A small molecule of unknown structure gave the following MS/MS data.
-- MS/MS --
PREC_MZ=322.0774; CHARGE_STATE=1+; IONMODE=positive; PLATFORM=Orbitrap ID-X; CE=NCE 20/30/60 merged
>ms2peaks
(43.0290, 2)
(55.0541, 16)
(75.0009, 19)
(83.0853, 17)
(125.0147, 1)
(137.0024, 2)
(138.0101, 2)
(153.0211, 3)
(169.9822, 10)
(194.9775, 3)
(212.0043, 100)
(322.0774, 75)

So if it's [M+H]+, the molecule itself is 322.0774 - 1.0073 = 321.0701 Da.
Taking C15H16ClN3OS from the 33 candidates at 5 ppm (-0.4 ppm error, RDBE 9).
MS2 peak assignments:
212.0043 C8H7ClN3S+, loss of C7H10O
83.0853 C6H11+, loss of C9H6ClN3OS
55.0541 C4H7+, loss of C11H10ClN3OS
Substructures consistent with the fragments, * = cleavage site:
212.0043 *Nc1nnc(-c2ccccc2Cl)s1
83.0853 *C1CCCCC1
We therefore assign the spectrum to O=C(Nc1nnc(-c2ccccc2Cl)s1)C1CCCCC1, a compound of formula C15H16ClN3OS.
